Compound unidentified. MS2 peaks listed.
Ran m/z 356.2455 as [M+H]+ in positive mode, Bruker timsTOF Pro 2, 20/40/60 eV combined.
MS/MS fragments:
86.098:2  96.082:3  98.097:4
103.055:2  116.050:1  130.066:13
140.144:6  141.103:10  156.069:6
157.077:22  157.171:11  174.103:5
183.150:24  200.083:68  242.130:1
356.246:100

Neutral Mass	355.2372
Precursor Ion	C20H30N5O+
Fragments	200.083 C11H10N3O+, 183.150 C10H19N2O+, 157.077 C10H9N2+
Formula	C20H29N5O
Rdbe	9
Groups	tertiary amine; urea; benzene ring; piperidine; imidazole
Smiles	C(NC(=O)NCc1ccccc1-n1ccnc1)C1CCCN(C(C)C)C1
